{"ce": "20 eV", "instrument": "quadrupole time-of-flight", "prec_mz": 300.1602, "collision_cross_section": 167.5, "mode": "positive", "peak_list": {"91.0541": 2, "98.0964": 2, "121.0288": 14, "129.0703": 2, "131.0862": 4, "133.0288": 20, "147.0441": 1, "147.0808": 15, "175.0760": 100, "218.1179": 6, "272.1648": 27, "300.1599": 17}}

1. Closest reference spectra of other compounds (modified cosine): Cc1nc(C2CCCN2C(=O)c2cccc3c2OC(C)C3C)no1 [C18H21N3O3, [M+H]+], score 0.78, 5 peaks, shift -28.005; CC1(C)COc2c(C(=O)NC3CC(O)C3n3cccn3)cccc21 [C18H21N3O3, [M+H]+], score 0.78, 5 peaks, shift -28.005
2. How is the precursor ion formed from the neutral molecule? [M+H-NH3]+
3. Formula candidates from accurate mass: C9H26FN6O3P (+2.1 ppm), C18H24N2O3 (+2.5 ppm), C16H21FN6 (-5.4 ppm), C11H21FN8O2 (+7.3 ppm), C15H28N2O3S (-8.2 ppm); 24 CHNOPSFCl formulas within 10 ppm
4. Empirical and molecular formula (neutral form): C18H24N2O3
5. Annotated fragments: 272.1648 C17H22NO2+; 218.1179 C13H16NO2+; 175.0760 C11H11O2+; 147.0808 C10H11O+; 133.0288 C8H5O2+; 131.0862 C10H11+; 121.0288 C7H5O2+
6. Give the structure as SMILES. CN(C(=O)c1ccccc1OCC1CC1)C1(C(N)=O)CCCC1
